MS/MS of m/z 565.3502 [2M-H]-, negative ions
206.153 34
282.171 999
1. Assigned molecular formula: C15H25NO4
2. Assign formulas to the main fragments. 282.171 C15H24NO4-; 206.153 C13H20NO-
3. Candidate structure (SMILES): COCCC1(C(=O)N2CCC(C(=O)O)CC2)CCCC1
4. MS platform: Bruker timsTOF Pro 2
5. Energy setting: 40 eV
6. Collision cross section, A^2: 246.5
